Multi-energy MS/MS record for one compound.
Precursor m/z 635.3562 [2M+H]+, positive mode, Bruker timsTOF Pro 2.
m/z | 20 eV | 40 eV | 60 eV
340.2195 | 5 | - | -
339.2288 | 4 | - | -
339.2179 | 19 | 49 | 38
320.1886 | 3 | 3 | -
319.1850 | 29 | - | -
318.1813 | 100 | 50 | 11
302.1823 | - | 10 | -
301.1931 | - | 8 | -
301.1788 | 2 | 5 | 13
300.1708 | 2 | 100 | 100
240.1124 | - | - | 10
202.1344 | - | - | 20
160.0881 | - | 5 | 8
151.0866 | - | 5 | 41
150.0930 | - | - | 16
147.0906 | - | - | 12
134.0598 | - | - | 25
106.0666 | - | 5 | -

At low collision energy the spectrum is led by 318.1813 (C17H24N3O3+); at high energy, 300.1708 (C17H22N3O2+) takes over.
{"fragments": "318.1813 C17H24N3O3+, 300.1708 C17H22N3O2+, 240.1124 C14H14N3O+, 202.1344 C12H16N3+, 151.0866 C8H11N2O+, 150.0930 C9H12NO+, 147.0906 C9H11N2+, 134.0598 C8H8NO+", "formula": "C17H23N3O3", "smiles": "C1(C2NC(=O)CCC2NC(=O)c2cccc(CC)n2)CCCO1"}
